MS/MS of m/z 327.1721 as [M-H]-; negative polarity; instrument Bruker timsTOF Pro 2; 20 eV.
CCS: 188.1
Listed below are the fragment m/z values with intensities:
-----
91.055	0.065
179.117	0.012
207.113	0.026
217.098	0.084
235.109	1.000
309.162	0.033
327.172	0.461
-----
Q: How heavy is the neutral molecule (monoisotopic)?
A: 328.1787
Q: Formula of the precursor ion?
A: C19H23N2O3-
Q: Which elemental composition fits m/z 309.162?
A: C19H21N2O2-
Q: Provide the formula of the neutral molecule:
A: C19H24N2O3
Q: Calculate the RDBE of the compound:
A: 9
Q: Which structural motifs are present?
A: amide; alcohol; benzene ring; pyridine
Q: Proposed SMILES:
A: c1ccc(CC(O)CN(C)C(=O)c2cc(O)nc(C(C)C)c2)cc1
